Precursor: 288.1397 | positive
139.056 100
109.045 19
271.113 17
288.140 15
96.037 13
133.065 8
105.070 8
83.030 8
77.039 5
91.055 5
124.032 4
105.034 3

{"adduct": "[M+H]+", "formula": "C17H18FNO2", "fragments": "271.113 C17H16FO2+, 139.056 C8H8FO+, 133.065 C9H9O+, 109.045 C7H6F+, 96.037 C6H5F+", "rdbe": "9", "name": "N-[(2-fluoro-3-methoxyphenyl)methyl]-3,4-dihydro-2H-1-benzopyran-3-amine", "smiles": "COc1cccc(CNC2COc3ccccc3C2)c1F", "instrument": "Bruker timsTOF Pro 2", "collision_energy": "stepped 20/40/60 eV", "ccs": "167.7"}
